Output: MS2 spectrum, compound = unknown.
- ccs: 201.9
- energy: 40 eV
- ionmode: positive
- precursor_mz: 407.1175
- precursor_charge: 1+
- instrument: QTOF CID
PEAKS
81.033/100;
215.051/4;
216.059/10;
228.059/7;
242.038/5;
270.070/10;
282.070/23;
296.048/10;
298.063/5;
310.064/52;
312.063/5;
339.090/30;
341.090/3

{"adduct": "[M+H]+", "formula": "C21H18N4O3S", "groups": "amide; lactam; benzene ring; furan; imidazole; thiazole", "smiles": "O=C(Nc1ccc(-c2cn3ccsc3n2)cc1)C1CC(=O)N(Cc2ccco2)C1"}
